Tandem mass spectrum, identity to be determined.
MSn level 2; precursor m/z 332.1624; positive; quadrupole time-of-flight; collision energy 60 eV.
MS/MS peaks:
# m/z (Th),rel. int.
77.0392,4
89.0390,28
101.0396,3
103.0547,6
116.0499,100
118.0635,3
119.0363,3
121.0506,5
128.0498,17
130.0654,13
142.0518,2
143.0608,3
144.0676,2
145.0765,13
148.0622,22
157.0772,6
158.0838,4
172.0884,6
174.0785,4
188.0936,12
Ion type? [M+H]+. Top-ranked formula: C18H17N7. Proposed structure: Cc1nc(CNc2ncnc3c2ncn3C2CC2)nc2ccccc12.
